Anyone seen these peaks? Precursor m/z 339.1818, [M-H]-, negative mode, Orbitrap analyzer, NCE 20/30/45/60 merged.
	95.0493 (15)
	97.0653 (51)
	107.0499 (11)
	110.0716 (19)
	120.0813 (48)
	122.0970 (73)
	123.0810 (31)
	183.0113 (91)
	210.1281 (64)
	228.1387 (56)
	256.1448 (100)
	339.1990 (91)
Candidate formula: C19H24N4O2. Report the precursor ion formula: C19H23N4O2-. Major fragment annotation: 256.1448 C15H18N3O-; 120.0813 C8H10N-; 110.0716 C5H8N3-; 97.0653 C6H9O-. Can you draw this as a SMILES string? O=C(NC1CC1)C(c1ccccc1)n1cc(C2(O)CCCCC2)nn1.
